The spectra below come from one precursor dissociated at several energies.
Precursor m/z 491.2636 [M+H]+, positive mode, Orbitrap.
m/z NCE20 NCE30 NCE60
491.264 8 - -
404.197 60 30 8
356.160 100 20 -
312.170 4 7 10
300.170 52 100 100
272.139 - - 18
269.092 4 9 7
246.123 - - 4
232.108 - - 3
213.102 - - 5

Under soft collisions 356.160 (C19H22N3O4+) leads; under hard collisions 300.170 (C17H22N3O2+) leads.
formula	C28H34N4O4
smiles	CC(C)c1ccc(NC(=O)CN2C(=O)C3CCCCN3c3ccc(C(=O)N4CCOCC4)cc32)cc1
